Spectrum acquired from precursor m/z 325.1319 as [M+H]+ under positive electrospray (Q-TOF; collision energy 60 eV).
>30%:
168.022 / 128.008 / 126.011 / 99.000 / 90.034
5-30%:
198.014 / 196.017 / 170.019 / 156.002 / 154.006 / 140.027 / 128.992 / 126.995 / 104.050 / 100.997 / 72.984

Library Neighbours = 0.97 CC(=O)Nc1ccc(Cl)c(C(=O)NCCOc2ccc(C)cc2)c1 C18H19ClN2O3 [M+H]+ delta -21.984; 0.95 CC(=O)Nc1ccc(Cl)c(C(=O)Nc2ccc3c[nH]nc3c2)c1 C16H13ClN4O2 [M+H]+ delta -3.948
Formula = C16H21ClN2O3
Fragments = 168.022 C8H7ClNO+; 154.006 C7H5ClNO+; 140.027 C7H7ClN+; 126.011 C6H5ClN+; 104.050 C7H6N+; 90.034 C6H4N+
Name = 2-chloro-N-(cyclopropylmethyl)-5-acetamido-N-(2-methoxyethyl)benzamide
Smiles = COCCN(CC1CC1)C(=O)c1cc(NC(C)=O)ccc1Cl
